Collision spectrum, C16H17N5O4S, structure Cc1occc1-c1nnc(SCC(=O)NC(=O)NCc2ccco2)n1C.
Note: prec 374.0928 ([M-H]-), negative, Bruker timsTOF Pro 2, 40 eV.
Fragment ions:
(162.0678 10) [C8H8N3O-]
(177.0784 15)
(179.0150 4)
(194.0393 100) [C8H8N3OS-]
(251.0607 6) [C10H11N4O2S-]
